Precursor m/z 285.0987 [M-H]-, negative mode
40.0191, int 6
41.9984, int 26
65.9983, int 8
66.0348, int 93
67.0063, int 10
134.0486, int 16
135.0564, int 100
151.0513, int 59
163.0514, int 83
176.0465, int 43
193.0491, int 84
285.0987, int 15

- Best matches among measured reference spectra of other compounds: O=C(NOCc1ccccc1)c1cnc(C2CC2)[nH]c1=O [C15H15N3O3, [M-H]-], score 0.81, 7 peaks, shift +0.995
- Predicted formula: C14H14N4O3
- Major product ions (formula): 193.0491 C8H7N3O3-; 176.0465 C8H6N3O2-; 163.0514 C8H7N2O2-; 151.0513 C7H7N2O2-; 135.0564 C7H7N2O-
- Structure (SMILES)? O=C(NOCc1cccnc1)c1cc(=O)[nH]c(C2CC2)n1
- MS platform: Orbitrap ID-X, MSn scans merged into one pseudo-MS2
- Collision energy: stepped or merged NCE 20/30/40/60
